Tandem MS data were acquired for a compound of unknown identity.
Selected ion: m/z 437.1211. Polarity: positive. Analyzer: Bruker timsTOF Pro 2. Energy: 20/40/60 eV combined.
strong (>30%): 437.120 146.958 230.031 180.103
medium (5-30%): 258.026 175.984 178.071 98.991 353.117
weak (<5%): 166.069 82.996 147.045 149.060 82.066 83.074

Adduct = [M+H]+
Neutral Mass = 436.1127
Precursor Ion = C20H25N2O5S2+
Fragments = 230.031 C9H12NO2S2+; 180.103 C10H14NO2+; 146.958 C4H3O2S2+
Formula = C20H24N2O5S2
Rdbe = 10
Groups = amide; sulfonamide; benzene ring; piperidine; thiophene
Smiles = CN(CC1COc2ccccc2O1)C(=O)C1CCCN(S(=O)(=O)c2cccs2)C1
Name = N-[(2,3-dihydro-1,4-benzodioxin-2-yl)methyl]-N-methyl-1-(thiophene-2-sulfonyl)piperidine-3-carboxamide
